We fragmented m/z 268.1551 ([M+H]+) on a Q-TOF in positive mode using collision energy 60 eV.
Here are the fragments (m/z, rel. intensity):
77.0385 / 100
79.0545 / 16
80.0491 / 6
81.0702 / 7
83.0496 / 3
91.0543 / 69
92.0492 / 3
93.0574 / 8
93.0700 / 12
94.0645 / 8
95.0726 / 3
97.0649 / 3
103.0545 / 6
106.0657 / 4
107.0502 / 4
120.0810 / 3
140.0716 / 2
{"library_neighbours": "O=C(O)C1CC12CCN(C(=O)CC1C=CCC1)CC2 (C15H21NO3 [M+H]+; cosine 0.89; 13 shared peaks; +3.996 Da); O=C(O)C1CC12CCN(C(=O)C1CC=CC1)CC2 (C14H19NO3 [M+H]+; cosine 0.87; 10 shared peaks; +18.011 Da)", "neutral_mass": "267.1471", "formula": "C14H21NO4", "fragments": "93.0700 C7H9+; 93.0574 C6H7N+; 91.0543 C7H7+; 79.0545 C6H7+; 77.0385 C6H5+", "groups": "carboxylic acid, amide, piperidine", "smiles": "CCC1(C(=O)N2CCC3(CC2)CC3C(=O)O)COC1"}
